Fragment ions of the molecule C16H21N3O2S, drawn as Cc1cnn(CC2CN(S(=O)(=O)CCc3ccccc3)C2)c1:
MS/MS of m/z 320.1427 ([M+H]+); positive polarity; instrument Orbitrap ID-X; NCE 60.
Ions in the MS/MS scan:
121.0759 999 C7H9N2+
122.0837 280 C7H10N2+
105.0697 218 C8H9+
152.1181 191 C8H14N3+
95.0602 72 C5H7N2+
94.0649 29 C6H8N+
68.0493 29 C4H6N+
79.0540 29 C6H7+
